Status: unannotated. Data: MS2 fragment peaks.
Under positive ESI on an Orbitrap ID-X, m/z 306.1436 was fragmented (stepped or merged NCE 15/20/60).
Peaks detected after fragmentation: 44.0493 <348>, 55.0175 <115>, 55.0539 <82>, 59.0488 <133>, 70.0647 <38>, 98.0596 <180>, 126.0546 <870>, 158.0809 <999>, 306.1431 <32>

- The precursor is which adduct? [M+H]+
- Give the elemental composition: C15H19N3O4
- Deduced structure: COCCNC(=O)CCc1nc(-c2ccc(OC)cc2)no1
